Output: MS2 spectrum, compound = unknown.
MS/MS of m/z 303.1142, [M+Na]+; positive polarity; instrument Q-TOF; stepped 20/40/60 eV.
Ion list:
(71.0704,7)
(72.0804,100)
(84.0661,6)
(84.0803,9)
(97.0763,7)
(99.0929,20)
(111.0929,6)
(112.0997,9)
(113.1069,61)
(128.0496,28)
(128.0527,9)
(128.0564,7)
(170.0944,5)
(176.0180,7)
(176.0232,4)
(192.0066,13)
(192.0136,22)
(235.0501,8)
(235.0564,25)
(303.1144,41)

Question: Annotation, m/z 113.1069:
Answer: C6H13N2+
Question: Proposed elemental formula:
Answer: C14H20N2O2S
Question: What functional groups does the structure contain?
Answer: lactam, tertiary amine, thioether, benzene ring
Question: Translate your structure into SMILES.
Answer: CSc1ccc(OCCN2CCNC(=O)CC2)cc1
